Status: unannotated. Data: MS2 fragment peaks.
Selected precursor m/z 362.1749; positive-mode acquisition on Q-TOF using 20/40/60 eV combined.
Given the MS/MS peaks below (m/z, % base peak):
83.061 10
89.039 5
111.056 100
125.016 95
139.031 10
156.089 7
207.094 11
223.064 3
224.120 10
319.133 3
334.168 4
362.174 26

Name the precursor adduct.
[M+H]+
Molecular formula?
C18H24ClN5O
Which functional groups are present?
amide; primary amine; benzene ring; aryl chloride
What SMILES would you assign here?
NCCn1cc(C(=O)NCC2(c3ccc(Cl)cc3)CCCCC2)nn1
Compound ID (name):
1-(2-aminoethyl)-N-{[1-(4-chlorophenyl)cyclohexyl]methyl}-1H-1,2,3-triazole-4-carboxamide
